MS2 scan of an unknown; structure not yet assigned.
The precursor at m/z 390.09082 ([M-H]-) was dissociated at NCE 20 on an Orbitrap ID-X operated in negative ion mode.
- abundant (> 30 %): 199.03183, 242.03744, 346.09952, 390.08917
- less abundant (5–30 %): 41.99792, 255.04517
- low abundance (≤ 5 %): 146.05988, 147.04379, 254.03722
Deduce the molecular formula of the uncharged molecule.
C21H17N3O3S
Groups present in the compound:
carboxylic acid; amide; benzene ring; thiazole
Proposed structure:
O=C(NC(Cc1ccccc1)C(=O)O)c1ccc2nc(-n3cccc3)sc2c1
